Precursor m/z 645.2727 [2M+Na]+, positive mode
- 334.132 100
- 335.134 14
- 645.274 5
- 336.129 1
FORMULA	C13H21N5O2S
PRECURSOR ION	C26H42N10NaO4S2+
INSTRUMENT	Bruker timsTOF Pro 2
COLLISION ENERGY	20 eV
CCS	250.3
